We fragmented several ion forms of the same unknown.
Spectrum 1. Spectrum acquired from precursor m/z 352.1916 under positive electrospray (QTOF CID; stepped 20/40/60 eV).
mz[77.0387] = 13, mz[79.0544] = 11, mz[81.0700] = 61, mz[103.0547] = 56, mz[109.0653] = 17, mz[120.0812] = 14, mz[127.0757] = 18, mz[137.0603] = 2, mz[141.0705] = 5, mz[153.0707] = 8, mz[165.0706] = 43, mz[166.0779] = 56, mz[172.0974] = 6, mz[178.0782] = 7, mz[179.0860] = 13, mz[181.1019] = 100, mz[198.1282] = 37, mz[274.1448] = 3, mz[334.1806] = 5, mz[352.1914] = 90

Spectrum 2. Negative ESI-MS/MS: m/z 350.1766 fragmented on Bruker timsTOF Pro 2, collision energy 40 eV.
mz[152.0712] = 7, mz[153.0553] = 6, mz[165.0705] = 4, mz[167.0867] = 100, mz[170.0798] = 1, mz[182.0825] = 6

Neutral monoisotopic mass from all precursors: 351.1843 from 352.1916 as [M+H]+; 351.1839 from 350.1766 as [M-H]-.
FORMULA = C22H25NO3
FRAGMENTS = from the [M-H]- precursor, 182.0825 C9H12NO3-, 167.0867 C13H11-, 165.0705 C13H9-, 153.0553 C8H9O3-, 152.0712 C8H10NO2-
SMILES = O=C(O)C1CCC(C(=O)NCC(c2ccccc2)c2ccccc2)CC1
NAME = 4-[(2,2-diphenylethyl)carbamoyl]cyclohexane-1-carboxylic acid
